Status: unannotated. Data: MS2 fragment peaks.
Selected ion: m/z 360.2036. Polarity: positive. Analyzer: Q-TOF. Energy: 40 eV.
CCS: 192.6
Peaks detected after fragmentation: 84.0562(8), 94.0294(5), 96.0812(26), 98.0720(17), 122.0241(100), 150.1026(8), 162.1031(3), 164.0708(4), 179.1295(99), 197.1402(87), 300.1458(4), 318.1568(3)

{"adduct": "[M+H]+", "neutral_mass": "359.1957", "precursor_ion": "C18H26N5O3+", "fragments": "197.1402 C9H17N4O+; 179.1295 C9H15N4+; 122.0241 C6H4NO2+", "formula": "C18H25N5O3", "rdbe": "9", "groups": "amide; alcohol; pyridine; piperidine", "name": "3-[(4-methyl-4H-1,2,4-triazol-3-yl)methyl]-1-[6-(propan-2-yloxy)pyridine-3-carbonyl]piperidin-3-ol", "smiles": "CC(C)Oc1ccc(C(=O)N2CCCC(O)(Cc3nncn3C)C2)cn1"}
